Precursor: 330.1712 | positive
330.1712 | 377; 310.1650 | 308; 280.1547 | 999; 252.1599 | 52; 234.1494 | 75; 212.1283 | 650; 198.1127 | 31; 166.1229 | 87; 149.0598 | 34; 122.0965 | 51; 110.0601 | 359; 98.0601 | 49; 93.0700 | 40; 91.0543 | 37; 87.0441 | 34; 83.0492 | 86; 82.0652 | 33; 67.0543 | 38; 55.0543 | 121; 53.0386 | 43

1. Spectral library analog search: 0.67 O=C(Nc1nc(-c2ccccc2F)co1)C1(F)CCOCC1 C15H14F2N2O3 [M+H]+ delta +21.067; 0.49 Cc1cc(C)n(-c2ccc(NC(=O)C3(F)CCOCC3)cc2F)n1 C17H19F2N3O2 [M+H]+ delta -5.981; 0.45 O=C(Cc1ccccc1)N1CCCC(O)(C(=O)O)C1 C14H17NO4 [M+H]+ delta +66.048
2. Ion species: [M+H]+
3. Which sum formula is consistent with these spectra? C16H24FNO5
4. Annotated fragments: 280.1547 C15H22NO4+, 212.1283 C11H18NO3+, 110.0601 C6H8NO+
5. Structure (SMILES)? O=C(O)C1CCC(C2CCN(C(=O)C3(F)CCOCC3)CC2)O1
6. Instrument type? Orbitrap ID-X
7. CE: merged NCE 20/30/60
